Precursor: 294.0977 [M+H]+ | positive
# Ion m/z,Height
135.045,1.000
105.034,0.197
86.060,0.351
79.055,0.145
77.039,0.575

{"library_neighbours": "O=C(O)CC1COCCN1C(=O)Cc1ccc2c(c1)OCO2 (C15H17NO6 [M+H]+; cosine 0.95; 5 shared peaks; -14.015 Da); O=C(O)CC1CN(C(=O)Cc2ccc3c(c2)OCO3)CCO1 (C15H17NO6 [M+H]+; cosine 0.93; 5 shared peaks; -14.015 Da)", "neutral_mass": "293.0899", "formula": "C14H15NO6", "precursor_ion": "C14H16NO6+", "fragments": "135.045 C8H7O2+; 105.034 C7H5O+; 86.060 C4H8NO+; 79.055 C6H7+; 77.039 C6H5+", "diagnostic_ions": "135.045 = methylenedioxybenzyl or methoxybenzoyl; 77.039 = phenyl", "smiles": "O=C(O)C1COCCN1C(=O)Cc1ccc2c(c1)OCO2", "instrument": "Bruker timsTOF Pro 2", "collision_energy": "60 eV", "ccs": "164.3"}
